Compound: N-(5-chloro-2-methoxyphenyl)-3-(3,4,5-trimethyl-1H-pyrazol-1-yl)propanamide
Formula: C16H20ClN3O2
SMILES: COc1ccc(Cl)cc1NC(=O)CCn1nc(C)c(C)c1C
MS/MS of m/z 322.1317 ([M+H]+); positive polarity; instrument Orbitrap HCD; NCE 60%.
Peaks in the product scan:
55.018 57
111.091 100
123.091 13
158.036 5
165.102 3
